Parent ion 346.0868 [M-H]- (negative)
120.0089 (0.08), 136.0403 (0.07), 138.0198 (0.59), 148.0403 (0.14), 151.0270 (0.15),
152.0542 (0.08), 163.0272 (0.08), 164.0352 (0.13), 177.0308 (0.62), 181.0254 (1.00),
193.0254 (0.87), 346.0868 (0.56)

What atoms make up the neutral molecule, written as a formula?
C16H17N3O4S
Can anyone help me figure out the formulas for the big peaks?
193.0254 C8H5N2O4-, 181.0254 C7H5N2O4-, 177.0308 C8H5N2O3-, 151.0270 C7H5NO3-, 138.0198 C6H4NO3-
Annotation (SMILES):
c1cc([N+](=O)[O-])c(O)cc1C(=O)NCCc1nc2c(s1)CCCC2
Instrument:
Bruker timsTOF Pro 2
Collision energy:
40 eV
Collision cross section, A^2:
180.6
